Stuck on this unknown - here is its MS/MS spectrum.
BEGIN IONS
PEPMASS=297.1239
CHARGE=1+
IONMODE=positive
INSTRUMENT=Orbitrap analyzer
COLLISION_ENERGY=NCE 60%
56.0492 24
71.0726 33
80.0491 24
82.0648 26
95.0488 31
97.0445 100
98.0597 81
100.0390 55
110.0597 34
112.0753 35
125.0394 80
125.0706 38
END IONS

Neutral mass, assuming [M+H]+: 297.1239 - 1.0073 = 296.1166 Da.
17 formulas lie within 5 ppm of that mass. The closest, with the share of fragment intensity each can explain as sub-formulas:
C9H18ClFN6O2 +0.8 ppm, 86%
C12H19F3N2OS -1.3 ppm, 90%
C8H18FN6O3P +1.4 ppm, 100%
C14H17FN2O4 -2.1 ppm, 100%
Tied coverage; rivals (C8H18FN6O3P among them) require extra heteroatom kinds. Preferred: C14H17FN2O4, -2.1 ppm, RDBE 7.
Interpreting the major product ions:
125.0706 C6H9N2O+, loss of C8H9FO3
125.0394 C7H6FO+, loss of C7H12N2O3
112.0753 C6H10NO+, loss of C8H8FNO3
110.0597 C6H8NO+, loss of C8H10FNO3
100.0390 C4H6NO2+, loss of C10H12FNO2
98.0597 C5H8NO+, loss of C9H10FNO3
97.0445 C6H6F+, loss of C8H12N2O4
Top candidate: 1-[2-(2-fluorophenoxy)acetyl]-4-hydroxypiperidine-4-carboxamide, C14H17FN2O4, SMILES NC(=O)C1(O)CCN(C(=O)COc2ccccc2F)CC1
